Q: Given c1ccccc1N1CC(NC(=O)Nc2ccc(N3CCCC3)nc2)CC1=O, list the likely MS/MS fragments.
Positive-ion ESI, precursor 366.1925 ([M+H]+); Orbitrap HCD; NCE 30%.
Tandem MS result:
> 30 % at m/z 160.0755 [C10H10NO+], 190.0974 [C10H12N3O+].
5–30 % at m/z 207.1240 [C10H15N4O+], 366.1918 [C20H24N5O2+].
≤ 5 % at m/z 164.1182 [C9H14N3+].
